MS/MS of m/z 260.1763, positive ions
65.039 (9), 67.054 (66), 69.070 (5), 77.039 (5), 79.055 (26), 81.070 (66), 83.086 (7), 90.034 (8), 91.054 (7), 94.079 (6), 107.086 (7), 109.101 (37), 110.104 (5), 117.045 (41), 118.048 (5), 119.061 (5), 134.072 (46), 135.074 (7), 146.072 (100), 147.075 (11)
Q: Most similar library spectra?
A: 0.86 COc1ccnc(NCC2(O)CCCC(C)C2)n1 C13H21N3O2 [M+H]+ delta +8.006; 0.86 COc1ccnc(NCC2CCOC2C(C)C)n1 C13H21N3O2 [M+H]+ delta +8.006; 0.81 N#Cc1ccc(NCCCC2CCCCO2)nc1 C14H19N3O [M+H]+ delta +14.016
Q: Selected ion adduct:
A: [M+H]+
Q: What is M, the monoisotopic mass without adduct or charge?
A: 259.1685
Q: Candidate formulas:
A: C15H21N3O (+2.2 ppm), C12H22FN3O2 (-2.2 ppm), C13H26NO2P (-4.2 ppm), C8H18FN9 (+8.1 ppm); 6 CHNOPSFCl formulas within 10 ppm
Q: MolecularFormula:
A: C15H21N3O
Q: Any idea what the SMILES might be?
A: Cc1nc(NCC2CCOC(C)(C)C2)ccc1C#N
Q: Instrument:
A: Bruker timsTOF Pro 2
Q: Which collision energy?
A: 40 eV
Q: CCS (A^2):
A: 165.6
